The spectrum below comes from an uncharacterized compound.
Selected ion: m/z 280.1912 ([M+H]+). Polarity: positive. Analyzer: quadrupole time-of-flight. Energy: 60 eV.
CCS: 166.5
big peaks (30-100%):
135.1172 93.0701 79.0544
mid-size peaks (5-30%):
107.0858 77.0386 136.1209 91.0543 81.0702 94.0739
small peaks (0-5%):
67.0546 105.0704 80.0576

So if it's [M+H]+, the molecule itself is 280.1912 - 1.0073 = 279.1839 Da.
Formula: C16H25NO3, +1.7 ppm, RDBE 5 (one of 8 candidates at 10 ppm).
Reading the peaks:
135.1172 C10H15+, loss of C6H11NO3
107.0858 C8H11+, loss of C8H15NO3
93.0701 C7H9+, loss of C9H17NO3
81.0702 C6H9+, loss of C10H17NO3
79.0544 C6H7+, loss of C10H19NO3
67.0546 C5H7+, loss of C11H19NO3
Pieces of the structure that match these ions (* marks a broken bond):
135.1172 *C12CC3CC(CC(C3)C1)C2
Structure: CC(C)C(NC(=O)C12CC3CC(CC(C3)C1)C2)C(=O)O (C16H25NO3).
